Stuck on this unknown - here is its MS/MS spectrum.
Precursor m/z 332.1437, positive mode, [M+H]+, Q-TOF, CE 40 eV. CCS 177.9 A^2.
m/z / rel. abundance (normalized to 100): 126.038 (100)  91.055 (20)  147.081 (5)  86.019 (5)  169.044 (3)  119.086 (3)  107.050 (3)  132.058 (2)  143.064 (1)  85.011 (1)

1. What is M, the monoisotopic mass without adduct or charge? 331.1354
2. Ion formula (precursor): C17H22N3O2S+
3. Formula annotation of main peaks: 169.044 C7H9N2OS+; 147.081 C10H11O+; 126.038 C6H8NS+; 91.055 C7H7+
4. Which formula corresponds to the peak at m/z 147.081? C10H11O+
5. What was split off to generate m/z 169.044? C10H13NO
6. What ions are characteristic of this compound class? 91.055 = benzyl/tropylium
7. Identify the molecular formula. C17H21N3O2S
8. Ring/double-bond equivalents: 9
9. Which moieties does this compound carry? urea, benzene ring, thiazole
10. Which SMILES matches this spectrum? N(Cc1ccccc1OCC=C)C(=O)NCc1nc(C)c(C)s1
